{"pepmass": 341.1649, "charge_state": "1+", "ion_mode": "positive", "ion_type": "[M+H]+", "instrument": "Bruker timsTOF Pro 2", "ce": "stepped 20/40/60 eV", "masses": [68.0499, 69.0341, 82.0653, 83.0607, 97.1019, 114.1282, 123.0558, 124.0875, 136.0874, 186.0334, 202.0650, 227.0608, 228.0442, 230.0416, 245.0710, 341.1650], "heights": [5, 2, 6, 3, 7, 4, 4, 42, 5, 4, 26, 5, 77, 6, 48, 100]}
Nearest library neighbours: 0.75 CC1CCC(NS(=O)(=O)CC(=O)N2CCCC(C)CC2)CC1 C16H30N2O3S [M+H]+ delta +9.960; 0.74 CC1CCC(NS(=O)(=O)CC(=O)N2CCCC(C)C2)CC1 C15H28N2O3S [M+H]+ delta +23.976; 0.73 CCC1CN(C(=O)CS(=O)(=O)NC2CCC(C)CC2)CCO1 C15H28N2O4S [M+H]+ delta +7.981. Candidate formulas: C15H24N4O3S (+2.1 ppm), C13H26F2N4S2 (+2.7 ppm), C16H25N2O4P (+7.1 ppm), C11H26ClN6O2P (+9.7 ppm); 47 CHNOPSFCl formulas within 10 ppm. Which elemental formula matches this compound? C15H24N4O3S. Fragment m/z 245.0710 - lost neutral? C7H12. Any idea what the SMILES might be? CC1CCCCC1NC(=O)CS(=O)(=O)c1nnc(C2CC2)n1C. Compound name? 2-[(5-cyclopropyl-4-methyl-4H-1,2,4-triazol-3-yl)sulfonyl]-N-(2-methylcyclohexyl)acetamide.
